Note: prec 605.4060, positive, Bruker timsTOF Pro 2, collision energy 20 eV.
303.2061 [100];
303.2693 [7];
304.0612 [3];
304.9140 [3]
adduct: [2M+H]+
neutral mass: 302.1994
formula: C18H26N2O2
fragments: 303.2061 C18H27N2O2+
